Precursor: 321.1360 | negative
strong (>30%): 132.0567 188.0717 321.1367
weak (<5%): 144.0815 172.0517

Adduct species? [M-H]-. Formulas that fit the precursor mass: C18H18N4O2 (+0.9 ppm), C14H23FO7 (+1.5 ppm), C12H22F4O5 (+9.1 ppm); 40 CHNOPSFCl formulas within 10 ppm. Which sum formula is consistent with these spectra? C18H18N4O2. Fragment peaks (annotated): 188.0717 C11H10NO2-; 172.0517 C9H6N3O-; 144.0815 C10H10N-; 132.0567 C7H6N3-. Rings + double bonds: 12. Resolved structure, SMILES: Cc1ccc(C(=O)NCC(=O)Nc2nc3ccccc3[nH]2)cc1C. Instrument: Bruker timsTOF Pro 2. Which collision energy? 20 eV. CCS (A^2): 185.7.
